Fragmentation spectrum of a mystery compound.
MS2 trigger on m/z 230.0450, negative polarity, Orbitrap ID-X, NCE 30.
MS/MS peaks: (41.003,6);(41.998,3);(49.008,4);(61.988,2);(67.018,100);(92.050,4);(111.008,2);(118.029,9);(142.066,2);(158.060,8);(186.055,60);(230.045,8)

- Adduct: [M-H]-
- Losses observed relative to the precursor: CO2 (carbon dioxide) to 186.055
- What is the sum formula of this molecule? C12H9NO4
- Translate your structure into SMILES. O=C(Nc1ccccc1C(=O)O)c1ccco1
- What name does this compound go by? 2-(furan-2-amido)benzoic acid
